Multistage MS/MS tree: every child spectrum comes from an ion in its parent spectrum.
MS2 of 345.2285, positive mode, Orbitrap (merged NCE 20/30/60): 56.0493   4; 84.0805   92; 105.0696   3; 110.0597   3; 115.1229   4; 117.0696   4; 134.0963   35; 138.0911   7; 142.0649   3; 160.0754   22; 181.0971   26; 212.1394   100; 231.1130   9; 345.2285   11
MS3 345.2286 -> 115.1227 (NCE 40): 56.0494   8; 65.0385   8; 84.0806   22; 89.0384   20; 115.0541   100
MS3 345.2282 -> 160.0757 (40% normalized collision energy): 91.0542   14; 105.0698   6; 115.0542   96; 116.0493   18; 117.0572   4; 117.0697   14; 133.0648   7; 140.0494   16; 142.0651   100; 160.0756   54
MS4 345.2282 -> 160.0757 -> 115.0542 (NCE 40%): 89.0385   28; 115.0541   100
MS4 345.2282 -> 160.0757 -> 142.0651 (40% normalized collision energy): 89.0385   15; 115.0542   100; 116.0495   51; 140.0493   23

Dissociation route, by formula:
C19H29N4O2+ -(C13H14N2O2)-> C6H15N2+
C19H29N4O2+ -(C9H19N3O)-> C10H10NO+ -(CH3NO)-> C9H7+
C19H29N4O2+ -(C9H19N3O)-> C10H10NO+ -(H2O)-> C10H8N+
{"adduct": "[M+H]+", "formula": "C19H28N4O2", "smiles": "CNC1CCCN(C(=O)CCNC(=O)N2CCc3ccccc3C2)C1"}
